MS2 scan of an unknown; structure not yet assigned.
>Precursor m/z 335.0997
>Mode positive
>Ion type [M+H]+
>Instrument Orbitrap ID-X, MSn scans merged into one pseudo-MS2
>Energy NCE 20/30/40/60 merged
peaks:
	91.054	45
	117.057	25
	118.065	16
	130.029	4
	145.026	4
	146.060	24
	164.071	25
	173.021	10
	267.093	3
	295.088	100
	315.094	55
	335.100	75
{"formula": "C17H13F3N2O2", "smiles": "CN1C(=O)Cc2cc(NC(=O)c3ccccc3C(F)(F)F)ccc21"}
